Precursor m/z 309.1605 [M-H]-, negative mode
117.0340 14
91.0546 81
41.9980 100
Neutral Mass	310.1681
Candidate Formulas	C19H22N2O2 (-1.1 ppm), C10H24FN6O2P (-1.5 ppm), C16H23FN2O3 (-4.8 ppm); 13 CHNOPSFCl formulas within 5 ppm
Formula	C19H22N2O2
Diagnostic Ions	41.9980 = cyanate
Smiles	O=C(Cc1ccccc1)NCCCNC(=O)Cc1ccccc1
Instrument	Orbitrap ID-X
Collision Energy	NCE 60
